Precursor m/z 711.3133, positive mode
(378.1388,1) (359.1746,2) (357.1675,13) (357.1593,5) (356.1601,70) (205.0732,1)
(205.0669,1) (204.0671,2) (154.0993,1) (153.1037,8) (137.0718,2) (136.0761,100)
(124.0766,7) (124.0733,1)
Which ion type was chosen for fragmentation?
[2M+H]+
From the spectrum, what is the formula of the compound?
C19H21N3O4
Formula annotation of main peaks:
356.1601 C19H22N3O4+; 153.1037 C8H13N2O+; 136.0761 C8H10NO+; 124.0766 C7H10NO+
Double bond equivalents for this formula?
11
Connectivity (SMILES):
Cc1cc(C)c(CNC(=O)CN2C(=O)C(C)Oc3ccccc32)c(=O)[nH]1
Instrument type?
Bruker timsTOF Pro 2
Collision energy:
40 eV
CCS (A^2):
251.8
